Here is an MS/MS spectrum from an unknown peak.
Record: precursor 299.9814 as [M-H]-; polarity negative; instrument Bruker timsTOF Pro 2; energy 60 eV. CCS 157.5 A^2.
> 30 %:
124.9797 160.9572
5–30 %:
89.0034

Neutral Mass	300.9884
Precursor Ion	C10H7Cl2F3NO2-
Fragments	160.9572 C6H3Cl2O-; 124.9797 C6H2ClO-; 89.0034 C6HO-
Formula	C10H8Cl2F3NO2
Rdbe	5
Groups	amide; benzene ring; trifluoromethyl; aryl chloride
Name	2-(2,5-dichlorophenoxy)-N-(2,2,2-trifluoroethyl)acetamide
Smiles	O=C(COc1cc(Cl)ccc1Cl)NCC(F)(F)F
